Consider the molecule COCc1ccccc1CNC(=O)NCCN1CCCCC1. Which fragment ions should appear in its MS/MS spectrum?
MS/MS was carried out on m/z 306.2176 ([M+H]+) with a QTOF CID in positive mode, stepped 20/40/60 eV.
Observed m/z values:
77.0392 3 C6H5+
79.0551 3 C6H7+
91.0550 6 C7H7+
99.0559 6 C4H7N2O+
103.0553 3 C8H7+
105.0706 34 C8H9+
112.1129 28 C7H14N+
118.0659 5 C8H8N+
119.0514 5 C8H7O+
129.1395 13 C7H17N2+
146.0609 23 C9H8NO+
152.1078 5 C9H14NO+
155.1191 100 C8H15N2O+
189.1032 32 C11H13N2O+
221.1294 23 C12H17N2O2+
306.2178 63 C17H28N3O2+
CCS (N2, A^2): 173.3
